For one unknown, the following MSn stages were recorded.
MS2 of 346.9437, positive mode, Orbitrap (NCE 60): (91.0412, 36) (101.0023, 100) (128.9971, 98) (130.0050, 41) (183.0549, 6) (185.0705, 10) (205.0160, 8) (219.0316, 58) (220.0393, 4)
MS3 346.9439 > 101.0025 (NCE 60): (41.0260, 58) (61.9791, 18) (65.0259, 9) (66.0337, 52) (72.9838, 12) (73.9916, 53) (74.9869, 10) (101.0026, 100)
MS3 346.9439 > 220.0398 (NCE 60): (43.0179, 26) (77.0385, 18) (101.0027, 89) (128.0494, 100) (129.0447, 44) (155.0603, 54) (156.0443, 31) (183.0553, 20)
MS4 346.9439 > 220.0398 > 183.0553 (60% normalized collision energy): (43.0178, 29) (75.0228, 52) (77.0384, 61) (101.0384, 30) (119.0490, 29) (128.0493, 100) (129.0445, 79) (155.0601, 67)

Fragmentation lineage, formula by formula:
C11H9ClIN2O+ -(I)-> C11H9ClN2O+ -(ClH2)-> C11H7N2O+
Adduct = [M+H]+
Formula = C11H8ClIN2O
Smiles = Cc1nc(I)ccc1Oc1ccnc(Cl)c1
Name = 3-((2-chloropyridin-4-yl)oxy)-6-iodo-2-methylpyridine
